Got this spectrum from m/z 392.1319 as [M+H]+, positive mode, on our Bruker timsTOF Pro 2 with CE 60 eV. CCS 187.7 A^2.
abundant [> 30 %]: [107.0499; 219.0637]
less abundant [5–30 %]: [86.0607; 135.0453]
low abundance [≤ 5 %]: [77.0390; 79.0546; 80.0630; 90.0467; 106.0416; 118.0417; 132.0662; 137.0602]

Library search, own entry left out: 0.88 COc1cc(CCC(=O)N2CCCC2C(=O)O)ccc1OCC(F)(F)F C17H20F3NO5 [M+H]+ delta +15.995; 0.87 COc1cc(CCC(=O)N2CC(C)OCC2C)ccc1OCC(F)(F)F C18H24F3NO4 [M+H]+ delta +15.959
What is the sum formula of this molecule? C17H20F3NO6
Diagnostic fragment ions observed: 77.0390 = phenyl
Functional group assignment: carboxylic acid, amide, methoxy, benzene ring, morpholine, trifluoromethyl
In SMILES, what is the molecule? C(F)(F)(F)COc1ccc(CCC(=O)N2CCOC(C(=O)O)C2)cc1OC
Annotated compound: 4-{3-[3-methoxy-4-(2,2,2-trifluoroethoxy)phenyl]propanoyl}morpholine-2-carboxylic acid
